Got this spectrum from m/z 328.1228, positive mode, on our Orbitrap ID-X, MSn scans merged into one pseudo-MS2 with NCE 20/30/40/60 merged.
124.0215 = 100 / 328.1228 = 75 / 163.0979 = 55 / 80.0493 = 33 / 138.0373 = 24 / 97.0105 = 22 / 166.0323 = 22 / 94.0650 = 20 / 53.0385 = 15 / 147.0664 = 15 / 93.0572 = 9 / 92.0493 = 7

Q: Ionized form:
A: [M+H]+
Q: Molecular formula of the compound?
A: C16H17N5OS
Q: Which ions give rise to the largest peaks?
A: 166.0323 C8H8NOS+, 163.0979 C8H11N4+, 138.0373 C7H8NS+
Q: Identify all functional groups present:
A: amide; thioether; benzene ring
Q: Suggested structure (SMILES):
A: CC(C)c1nnc2ccc(SCC(=O)Nc3ccccc3)nn12
